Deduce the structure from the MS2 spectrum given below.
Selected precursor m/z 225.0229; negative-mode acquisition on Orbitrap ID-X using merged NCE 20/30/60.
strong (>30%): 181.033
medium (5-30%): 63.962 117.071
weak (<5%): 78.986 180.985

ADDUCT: [M-H]-
FORMULA: C10H10O4S
SMILES: O=C(O)C1CCS(=O)(=O)c2ccccc21
